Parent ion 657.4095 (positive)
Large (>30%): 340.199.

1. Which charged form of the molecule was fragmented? [2M+Na]+
2. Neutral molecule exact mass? 317.2103
3. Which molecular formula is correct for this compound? C18H27N3O2
4. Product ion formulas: 340.199 C18H27N3NaO2+
5. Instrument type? Bruker timsTOF Pro 2
6. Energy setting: 60 eV
7. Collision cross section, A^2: 268.7
